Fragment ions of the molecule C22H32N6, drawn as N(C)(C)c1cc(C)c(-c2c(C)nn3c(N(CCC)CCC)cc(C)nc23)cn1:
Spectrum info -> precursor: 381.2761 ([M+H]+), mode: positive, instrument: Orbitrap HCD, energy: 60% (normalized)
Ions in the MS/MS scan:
340.2503   40.3%; 339.2301   56.8% <C19H27N6+>; 323.1984   64.1% <C18H23N6+>; 309.1846   100.0%; 298.2034   98.5%; 296.1873   33.5% <C17H22N5+>; 294.1701   27.2%; 283.1801   41.5%; 282.1689   48.8%; 268.1562   87.2% <C15H18N5+>
256.1560   47.3%; 240.1361   26.6%; 225.1140   26.8%; 83.0600   42.0%; 42.0337   35.9% <C2H4N+>
